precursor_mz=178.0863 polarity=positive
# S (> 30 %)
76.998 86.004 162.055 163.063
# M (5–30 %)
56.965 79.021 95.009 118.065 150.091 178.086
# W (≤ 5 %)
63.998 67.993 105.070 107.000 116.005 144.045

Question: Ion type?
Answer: [M+H]+
Question: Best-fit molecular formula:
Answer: C10H11NO2
Question: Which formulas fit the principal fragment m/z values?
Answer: 163.063 C9H9NO2+; 162.055 C9H8NO2+; 150.091 C9H12NO+; 144.045 C9H6NO+; 118.065 C8H8N+
Question: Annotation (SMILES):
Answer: CN1CCc2ccc(C(=O)O)cc21
Question: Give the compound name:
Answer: 1-methylindoline-6-carboxylic acid
Question: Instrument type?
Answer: Orbitrap ID-X
Question: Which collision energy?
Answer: 45% (normalized)
